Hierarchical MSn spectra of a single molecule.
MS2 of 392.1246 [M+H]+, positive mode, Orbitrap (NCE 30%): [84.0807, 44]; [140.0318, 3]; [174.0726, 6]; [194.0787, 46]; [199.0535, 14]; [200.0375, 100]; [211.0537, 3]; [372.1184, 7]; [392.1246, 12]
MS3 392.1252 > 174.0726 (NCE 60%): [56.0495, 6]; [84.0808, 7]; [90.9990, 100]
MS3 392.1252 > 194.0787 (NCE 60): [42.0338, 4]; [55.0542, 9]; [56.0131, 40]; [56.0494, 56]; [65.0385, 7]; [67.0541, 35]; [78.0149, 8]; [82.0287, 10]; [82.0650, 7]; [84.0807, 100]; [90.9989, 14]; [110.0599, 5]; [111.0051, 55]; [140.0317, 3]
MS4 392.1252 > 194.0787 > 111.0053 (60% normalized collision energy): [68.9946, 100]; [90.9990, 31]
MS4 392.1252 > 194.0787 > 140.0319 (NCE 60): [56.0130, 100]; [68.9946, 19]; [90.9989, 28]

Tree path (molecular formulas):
C16H21F3N3O3S+ -(C8H11FN2O2S)-> C8H10F2NO+
C16H21F3N3O3S+ -(C8H10N2O2S)-> C8H11F3NO+ -(C5H9N)-> C3H2F3O+
C16H21F3N3O3S+ -(C8H10N2O2S)-> C8H11F3NO+ -(C4H6)-> C4H5F3NO+
Formula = C16H20F3N3O3S
Smiles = s1cc(C(=O)NC2CCN(C(=O)CC(F)(F)F)CC2)nc1C1CCCO1
